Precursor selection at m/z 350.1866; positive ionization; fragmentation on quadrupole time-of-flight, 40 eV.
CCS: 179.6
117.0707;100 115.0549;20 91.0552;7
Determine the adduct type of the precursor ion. [M+H]+. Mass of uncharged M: 349.1790. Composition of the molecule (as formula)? C21H23N3O2. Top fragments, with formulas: 117.0707 C9H9+; 115.0549 C9H7+; 91.0552 C7H7+. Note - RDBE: 12. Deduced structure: O=C(NC1CCN(C(=O)C2(c3ccccc3)CC2)CC1)c1cccnc1.
